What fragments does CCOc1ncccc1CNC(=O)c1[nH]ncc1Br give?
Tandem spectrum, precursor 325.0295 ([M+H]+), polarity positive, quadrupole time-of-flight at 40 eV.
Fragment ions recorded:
n	Ion m/z	height
1	172.935	8
2	108.045	100
3	80.050	23
4	78.034	4
